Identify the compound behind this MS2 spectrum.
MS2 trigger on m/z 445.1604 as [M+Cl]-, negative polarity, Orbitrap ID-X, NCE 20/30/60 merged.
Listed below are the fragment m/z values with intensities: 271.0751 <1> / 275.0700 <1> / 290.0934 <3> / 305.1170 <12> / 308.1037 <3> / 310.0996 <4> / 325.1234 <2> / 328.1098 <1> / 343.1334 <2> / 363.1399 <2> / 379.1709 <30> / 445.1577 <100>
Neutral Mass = 410.1905
Fragments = 379.1709 C21H25F2O4-
Formula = C22H28F2O5
Class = Hydroxysteroids
Groups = ketone, alcohol, steroid-type tetracycle
Smiles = CC1CC2C3CC(F)C4=CC(=O)C=CC4(C)C3(F)C(O)CC2(C)C1(O)C(=O)CO
